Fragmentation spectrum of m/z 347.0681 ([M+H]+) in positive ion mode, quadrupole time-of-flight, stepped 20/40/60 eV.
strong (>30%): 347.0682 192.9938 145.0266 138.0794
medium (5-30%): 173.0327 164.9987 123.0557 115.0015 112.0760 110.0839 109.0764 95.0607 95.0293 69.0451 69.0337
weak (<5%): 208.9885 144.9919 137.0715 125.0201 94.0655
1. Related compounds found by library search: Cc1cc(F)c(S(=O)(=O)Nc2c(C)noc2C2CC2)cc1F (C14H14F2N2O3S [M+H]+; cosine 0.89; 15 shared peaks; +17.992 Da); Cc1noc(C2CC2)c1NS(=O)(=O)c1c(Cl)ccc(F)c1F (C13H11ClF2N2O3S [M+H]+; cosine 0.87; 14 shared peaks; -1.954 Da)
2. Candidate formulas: C12H7F5N6O (+1.9 ppm), C14H13F3N2O3S (+2.7 ppm), C15H6F4N6 (+5.2 ppm), C17H10N6OS (-8.3 ppm); 126 CHNOPSFCl formulas within 10 ppm
3. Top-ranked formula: C14H13F3N2O3S
4. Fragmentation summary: 192.9938 C7H4F3OS+, 145.0266 C7H4F3+, 123.0557 C6H7N2O+
5. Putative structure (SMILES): c1(C)noc(C2CC2)c1NS(=O)(=O)c1cccc(C(F)(F)F)c1
6. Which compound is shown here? N-(5-cyclopropyl-3-methyl-1,2-oxazol-4-yl)-3-(trifluoromethyl)benzene-1-sulfonamide
